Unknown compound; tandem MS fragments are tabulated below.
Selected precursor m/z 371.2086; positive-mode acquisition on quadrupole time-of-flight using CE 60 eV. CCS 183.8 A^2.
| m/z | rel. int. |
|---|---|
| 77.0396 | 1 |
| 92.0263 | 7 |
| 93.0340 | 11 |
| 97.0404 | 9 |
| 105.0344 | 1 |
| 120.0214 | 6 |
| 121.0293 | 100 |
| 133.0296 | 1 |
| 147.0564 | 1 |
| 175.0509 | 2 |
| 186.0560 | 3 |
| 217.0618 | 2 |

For [M+H]+ the neutral molecule weighs 371.2086 - 1.0073 = 370.2013.
Note: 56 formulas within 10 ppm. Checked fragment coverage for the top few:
C13H26N10OS +0.4 ppm, 100%
C17H27FN4O4 -0.8 ppm, 100%
C20H26N4O3 +2.2 ppm, 100%
C15H27ClN8O +4.6 ppm, 100%
C14H27N8O2P +5.0 ppm, 97%
Fragment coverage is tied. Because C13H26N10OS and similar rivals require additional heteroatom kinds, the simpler C20H26N4O3 is chosen (+2.2 ppm; RDBE 10).
Going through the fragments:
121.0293 C7H5O2+, loss of C13H22N4O
97.0404 C4H5N2O+, loss of C16H22N2O2
93.0340 C6H5O+, loss of C14H22N4O2
Fragment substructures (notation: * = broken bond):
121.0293 *Oc1ccccc1C(*)=O
97.0404 *Cc1noc(C)n1
93.0340 *Oc1ccccc1*
Compound: N-(cyclopropylmethyl)-1-{2-[(5-methyl-1,2,4-oxadiazol-3-yl)methoxy]benzoyl}piperidin-4-amine. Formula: C20H26N4O3. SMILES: Cc1nc(COc2ccccc2C(=O)N2CCC(NCC3CC3)CC2)no1.
